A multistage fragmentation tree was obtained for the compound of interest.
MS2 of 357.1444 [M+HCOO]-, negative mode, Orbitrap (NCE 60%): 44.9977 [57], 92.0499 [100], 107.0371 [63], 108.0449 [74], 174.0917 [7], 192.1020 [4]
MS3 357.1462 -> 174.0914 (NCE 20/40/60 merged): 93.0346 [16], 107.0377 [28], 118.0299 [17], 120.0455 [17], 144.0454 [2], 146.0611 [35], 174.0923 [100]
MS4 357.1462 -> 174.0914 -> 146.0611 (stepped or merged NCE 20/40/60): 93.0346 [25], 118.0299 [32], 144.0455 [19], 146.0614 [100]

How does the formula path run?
C19H21N2O5- -(C8H9NO4)-> C11H12NO- -(C2H4)-> C9H8NO-
formula: C18H20N2O3
smiles: O=C(Nc1ccccc1)Nc1ccccc1OCC1CCCO1
